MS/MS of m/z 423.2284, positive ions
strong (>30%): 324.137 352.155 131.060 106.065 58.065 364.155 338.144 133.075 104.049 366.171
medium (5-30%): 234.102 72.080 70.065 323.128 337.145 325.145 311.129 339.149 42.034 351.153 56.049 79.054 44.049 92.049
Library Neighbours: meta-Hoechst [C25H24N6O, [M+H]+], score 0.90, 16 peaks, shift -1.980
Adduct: [M+H]+
Candidate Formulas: C15H34ClF3N6S (+1.2 ppm), C25H30N2O4 (+1.3 ppm), C17H31F5N2O4 (+1.7 ppm), C26H26N6 (-1.8 ppm), C20H39ClN2OS2 (+4.5 ppm); 49 CHNOPSFCl formulas within 5 ppm
Formula: C26H26N6
Smiles: Cc1ccc(-c2nc3ccc(-c4nc5ccc(N6CCN(C)CC6)cc5[nH]4)cc3[nH]2)cc1
Instrument: Orbitrap ID-X
Collision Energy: 75% (normalized)
